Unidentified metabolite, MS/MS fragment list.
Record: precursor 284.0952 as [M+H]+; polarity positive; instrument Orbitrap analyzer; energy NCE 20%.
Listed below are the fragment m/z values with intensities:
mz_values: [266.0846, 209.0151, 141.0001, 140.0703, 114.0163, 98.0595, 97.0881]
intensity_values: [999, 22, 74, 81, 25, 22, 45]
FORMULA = C13H17NO4S
GROUPS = carboxylic acid; sulfonamide; benzene ring; piperidine
SMILES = O=C(O)CC1CCCN(S(=O)(=O)c2ccccc2)C1
NAME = [1-(Phenylsulfonyl)piperidin-3-yl]acetic acid
